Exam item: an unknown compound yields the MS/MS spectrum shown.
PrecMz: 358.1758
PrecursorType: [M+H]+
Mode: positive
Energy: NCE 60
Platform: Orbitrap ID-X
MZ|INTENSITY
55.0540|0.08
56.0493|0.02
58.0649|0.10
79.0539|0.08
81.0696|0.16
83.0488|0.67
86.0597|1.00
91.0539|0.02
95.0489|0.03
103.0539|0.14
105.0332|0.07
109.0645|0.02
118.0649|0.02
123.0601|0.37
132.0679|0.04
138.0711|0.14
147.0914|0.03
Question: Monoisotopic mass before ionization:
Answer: 357.1689
Question: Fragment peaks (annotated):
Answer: 132.0679 C8H8N2+; 105.0332 C7H5O+; 86.0597 C4H8NO+; 83.0488 C5H7O+; 81.0696 C6H9+; 79.0539 C6H7+; 58.0649 C3H8N+; 55.0540 C4H7+
Question: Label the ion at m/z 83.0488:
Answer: C5H7O+
Question: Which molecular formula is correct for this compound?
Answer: C19H23N3O4
Question: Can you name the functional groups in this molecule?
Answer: amide, benzene ring, morpholine
Question: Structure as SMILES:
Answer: O=C(CCC1CCOC1)N1CCOCC1c1noc(-c2ccccc2)n1
